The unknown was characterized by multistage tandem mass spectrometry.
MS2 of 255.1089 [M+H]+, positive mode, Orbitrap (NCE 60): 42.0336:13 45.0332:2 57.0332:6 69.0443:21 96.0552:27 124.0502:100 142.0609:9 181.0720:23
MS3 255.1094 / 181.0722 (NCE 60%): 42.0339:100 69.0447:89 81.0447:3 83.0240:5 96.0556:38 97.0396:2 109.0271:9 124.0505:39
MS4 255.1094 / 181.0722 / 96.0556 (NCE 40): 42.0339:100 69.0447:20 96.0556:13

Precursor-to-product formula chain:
C10H15N4O4+, minus C3H6O2 gives C7H9N4O2+
Assigned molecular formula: C10H14N4O4. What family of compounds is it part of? Purines and purine derivatives. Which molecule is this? dyphylline. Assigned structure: Cn1c(=O)c2c(ncn2CC(O)CO)n(C)c1=O.
